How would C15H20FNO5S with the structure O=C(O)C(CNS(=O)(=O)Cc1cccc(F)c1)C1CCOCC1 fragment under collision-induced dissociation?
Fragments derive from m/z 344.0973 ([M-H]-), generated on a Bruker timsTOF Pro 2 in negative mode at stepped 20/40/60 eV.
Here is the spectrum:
{"mzs": [344.097,188.019,172.098,143.071,78.973],
 "intensities": [60.9,100.0,24.1,2.7,31.7]}
CCS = 176.8
